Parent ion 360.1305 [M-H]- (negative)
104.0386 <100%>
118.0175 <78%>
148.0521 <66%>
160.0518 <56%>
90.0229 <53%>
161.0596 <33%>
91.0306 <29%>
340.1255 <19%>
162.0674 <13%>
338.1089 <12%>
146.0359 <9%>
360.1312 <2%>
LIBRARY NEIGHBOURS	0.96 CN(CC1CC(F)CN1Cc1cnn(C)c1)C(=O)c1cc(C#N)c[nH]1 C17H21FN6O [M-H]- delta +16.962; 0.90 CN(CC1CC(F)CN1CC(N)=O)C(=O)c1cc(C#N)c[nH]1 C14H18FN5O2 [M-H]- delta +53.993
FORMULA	C17H20FN5OS
FRAGMENTS	161.0596 C8H7N3O-, 160.0518 C8H6N3O-, 148.0521 C7H6N3O-
SMILES	Cc1nc(CN2CC(F)CC2CN(C)C(=O)c2cc(C#N)c[nH]2)cs1
INSTRUMENT	Bruker timsTOF Pro 2
COLLISION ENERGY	40 eV
CCS	185.3
